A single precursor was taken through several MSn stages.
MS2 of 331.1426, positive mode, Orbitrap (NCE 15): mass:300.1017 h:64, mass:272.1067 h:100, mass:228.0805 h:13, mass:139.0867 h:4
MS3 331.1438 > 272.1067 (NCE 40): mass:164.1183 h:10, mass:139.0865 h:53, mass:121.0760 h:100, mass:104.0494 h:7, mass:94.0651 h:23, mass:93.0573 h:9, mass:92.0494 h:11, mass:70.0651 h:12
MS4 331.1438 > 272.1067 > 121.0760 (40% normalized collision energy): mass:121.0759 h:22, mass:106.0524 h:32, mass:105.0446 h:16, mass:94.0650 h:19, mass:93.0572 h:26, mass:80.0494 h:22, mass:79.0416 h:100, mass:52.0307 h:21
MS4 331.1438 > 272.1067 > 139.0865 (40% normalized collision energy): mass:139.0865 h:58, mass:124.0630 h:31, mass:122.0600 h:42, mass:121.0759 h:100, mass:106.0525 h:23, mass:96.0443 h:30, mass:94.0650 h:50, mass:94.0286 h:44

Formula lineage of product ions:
C13H23N4O4S+ -(C2H5NO)-> C11H18N3O3S+ -(C4H9NO3S)-> C7H9N2+
ADDUCT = [M+H]+
FORMULA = C13H22N4O4S
SMILES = CCOCCNS(=O)(=O)c1cccc(N(C)CC(=O)NC)n1
